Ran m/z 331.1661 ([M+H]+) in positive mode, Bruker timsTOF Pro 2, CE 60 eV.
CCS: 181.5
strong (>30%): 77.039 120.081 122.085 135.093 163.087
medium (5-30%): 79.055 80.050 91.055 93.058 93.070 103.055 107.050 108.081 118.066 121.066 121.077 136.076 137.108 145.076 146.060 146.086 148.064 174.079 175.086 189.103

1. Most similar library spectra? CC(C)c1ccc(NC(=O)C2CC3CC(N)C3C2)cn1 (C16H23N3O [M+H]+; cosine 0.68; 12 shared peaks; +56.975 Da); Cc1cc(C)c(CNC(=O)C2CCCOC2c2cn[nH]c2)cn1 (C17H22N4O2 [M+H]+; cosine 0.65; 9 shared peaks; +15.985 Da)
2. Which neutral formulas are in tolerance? C21H21F3 (-2.2 ppm), C9H24FN6O4P (+2.3 ppm), C18H22N2O4 (+2.6 ppm); 48 CHNOPSFCl formulas within 10 ppm
3. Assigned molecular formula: C18H22N2O4
4. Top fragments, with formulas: 163.087 C9H11N2O+; 135.093 C8H11N2+; 120.081 C8H10N+
5. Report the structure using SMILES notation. CC(=O)Nc1c(C)ccc(NC(=O)C2CC=CCC2C(=O)O)c1C
